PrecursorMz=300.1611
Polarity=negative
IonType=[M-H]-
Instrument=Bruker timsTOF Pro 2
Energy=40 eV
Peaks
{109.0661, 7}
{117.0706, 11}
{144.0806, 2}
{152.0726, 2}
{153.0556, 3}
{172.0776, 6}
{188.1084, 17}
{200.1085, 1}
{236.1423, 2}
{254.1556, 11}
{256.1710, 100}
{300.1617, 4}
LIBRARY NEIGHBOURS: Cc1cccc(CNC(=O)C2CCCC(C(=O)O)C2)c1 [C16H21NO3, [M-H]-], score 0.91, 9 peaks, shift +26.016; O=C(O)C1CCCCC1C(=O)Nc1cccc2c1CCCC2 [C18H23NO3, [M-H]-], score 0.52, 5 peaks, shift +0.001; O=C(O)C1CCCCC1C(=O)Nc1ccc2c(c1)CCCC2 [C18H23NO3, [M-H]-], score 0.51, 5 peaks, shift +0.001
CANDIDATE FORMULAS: C11H23N7OS (-0.3 ppm), C9H25FN5O3P (+1.6 ppm), C18H23NO3 (+1.9 ppm), C13H24ClN5O (+4.8 ppm); 16 CHNOPSFCl formulas within 10 ppm
FORMULA: C18H23NO3
SMILES: O=C(O)C1CCCC(C(=O)NCc2ccc(C3CC3)cc2)C1
NAME: 3-{[(4-cyclopropylphenyl)methyl]carbamoyl}cyclohexane-1-carboxylic acid
